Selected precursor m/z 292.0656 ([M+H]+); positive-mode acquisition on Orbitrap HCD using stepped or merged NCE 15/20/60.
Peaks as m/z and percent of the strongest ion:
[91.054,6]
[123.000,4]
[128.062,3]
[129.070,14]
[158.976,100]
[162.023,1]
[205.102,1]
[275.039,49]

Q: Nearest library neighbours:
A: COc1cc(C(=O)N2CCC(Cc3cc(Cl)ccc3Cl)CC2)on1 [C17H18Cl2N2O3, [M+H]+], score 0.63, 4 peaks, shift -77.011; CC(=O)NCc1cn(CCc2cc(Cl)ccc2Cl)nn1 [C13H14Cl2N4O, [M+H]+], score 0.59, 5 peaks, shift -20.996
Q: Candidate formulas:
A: C16H15Cl2N (+0.6 ppm), C7H10F5N5S (+2.1 ppm), C6H9F4N5O4 (-2.6 ppm); 23 CHNOPSFCl formulas within 5 ppm
Q: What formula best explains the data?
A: C16H15Cl2N
Q: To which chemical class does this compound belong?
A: Tetralins
Q: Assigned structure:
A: NC1CCC(c2ccc(Cl)c(Cl)c2)c2ccccc21
Q: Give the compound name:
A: Dasotraline
